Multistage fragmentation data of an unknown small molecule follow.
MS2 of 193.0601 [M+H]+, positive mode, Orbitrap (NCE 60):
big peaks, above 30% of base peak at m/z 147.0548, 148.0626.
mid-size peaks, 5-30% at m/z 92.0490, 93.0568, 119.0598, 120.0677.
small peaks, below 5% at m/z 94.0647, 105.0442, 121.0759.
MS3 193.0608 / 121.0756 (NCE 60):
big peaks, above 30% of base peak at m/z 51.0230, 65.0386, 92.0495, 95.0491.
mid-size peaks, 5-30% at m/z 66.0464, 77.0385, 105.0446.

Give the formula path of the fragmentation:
C9H9N2O3+, minus C2O3 gives C7H9N2+
{"formula": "C9H8N2O3", "smiles": "O=C(O)Cc1ccc2[nH]c(=O)[nH]c2c1"}
